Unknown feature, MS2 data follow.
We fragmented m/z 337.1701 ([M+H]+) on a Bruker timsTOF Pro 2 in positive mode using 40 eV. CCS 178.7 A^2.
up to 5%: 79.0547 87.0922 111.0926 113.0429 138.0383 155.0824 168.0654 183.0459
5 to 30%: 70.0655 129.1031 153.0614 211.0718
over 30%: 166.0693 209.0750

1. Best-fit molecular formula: C16H24N4O2S
2. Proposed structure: CC(=O)NC1CCN(C(=O)NCCc2nc3c(s2)CCCC3)C1
